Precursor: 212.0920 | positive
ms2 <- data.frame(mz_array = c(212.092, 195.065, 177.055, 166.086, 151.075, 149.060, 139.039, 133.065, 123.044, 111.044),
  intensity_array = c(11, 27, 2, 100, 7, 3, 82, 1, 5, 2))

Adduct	[M+H]+
Formula	C10H13NO4
Neutral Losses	H3N (ammonia) to 195.065; CH2O2 (formic acid (or H2O + CO)) to 166.086
Class	Phenylpropanoids and polyketides > Phenylpropanoic acids
Name	methyldopa
Smiles	CC(N)(Cc1ccc(O)c(O)c1)C(=O)O
Instrument	Orbitrap ID-X
Collision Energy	20% (normalized)
